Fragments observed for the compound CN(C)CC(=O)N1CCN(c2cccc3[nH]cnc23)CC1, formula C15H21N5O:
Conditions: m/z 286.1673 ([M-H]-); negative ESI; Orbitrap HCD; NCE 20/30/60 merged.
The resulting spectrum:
41.9981:65 101.0716:30 117.0455:28 131.0484:113 132.0562:86 158.0718:318 201.1142:999 286.1671:773
